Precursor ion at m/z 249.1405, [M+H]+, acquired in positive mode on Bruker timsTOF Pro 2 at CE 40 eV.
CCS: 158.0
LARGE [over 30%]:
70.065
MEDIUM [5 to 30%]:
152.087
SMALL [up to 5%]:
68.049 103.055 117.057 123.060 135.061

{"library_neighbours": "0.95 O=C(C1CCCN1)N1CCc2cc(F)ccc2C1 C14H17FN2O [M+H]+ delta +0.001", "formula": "C14H17FN2O", "fragments": "152.087 C9H11FN+; 123.060 C8H8F+; 70.065 C4H8N+", "diagnostic_ions": "70.065 = pyrrolinium (proline/pyrrolidine immonium)", "smiles": "O=C(C1CCCN1)N1CCc2cccc(F)c2C1", "name": "8-fluoro-2-(pyrrolidine-2-carbonyl)-1,2,3,4-tetrahydroisoquinoline"}
